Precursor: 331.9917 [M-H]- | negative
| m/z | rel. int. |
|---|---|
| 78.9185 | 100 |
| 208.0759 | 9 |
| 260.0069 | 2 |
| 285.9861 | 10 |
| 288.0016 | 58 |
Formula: C15H12BrNO3
Class: Benzophenones
Smiles: Nc1c(CC(=O)O)cccc1C(=O)c1ccc(Br)cc1
Name: Bromfenac
Instrument: Orbitrap ID-X, MSn scans merged into one pseudo-MS2
Collision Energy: stepped or merged NCE 15/20/40/60
